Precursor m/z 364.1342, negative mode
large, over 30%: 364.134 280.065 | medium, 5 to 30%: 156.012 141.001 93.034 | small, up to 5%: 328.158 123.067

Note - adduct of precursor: [M+Cl]-. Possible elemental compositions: C10H28N5O3PS (-0.8 ppm), C17H20FN5O (-1.2 ppm), C9H22ClF2N9 (-2.1 ppm), C16H24FNO5 (+2.9 ppm), C13H29Cl2N3O2 (+3.4 ppm); 18 CHNOPSFCl formulas within 5 ppm. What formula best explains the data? C17H20FN5O. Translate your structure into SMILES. O=C(NCC1(Cc2ccc(F)cc2)CC1)N1CCn2ncnc2C1. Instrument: Orbitrap ID-X. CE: stepped or merged NCE 15/20/60.
